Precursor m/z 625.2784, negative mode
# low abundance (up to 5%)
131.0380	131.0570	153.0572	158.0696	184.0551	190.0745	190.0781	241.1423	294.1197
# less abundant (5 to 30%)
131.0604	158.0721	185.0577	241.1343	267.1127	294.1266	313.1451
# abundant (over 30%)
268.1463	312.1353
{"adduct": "[2M-H]-", "formula": "C17H19N3O3", "groups": "carboxylic acid; amide; benzene ring; pyrazole", "smiles": "O=C(O)C1CCCC(C(=O)Nc2cnn(-c3ccccc3)c2)C1", "name": "3-[(1-phenyl-1H-pyrazol-4-yl)carbamoyl]cyclohexane-1-carboxylic acid", "instrument": "Bruker timsTOF Pro 2", "collision_energy": "60 eV", "ccs": "245.4"}
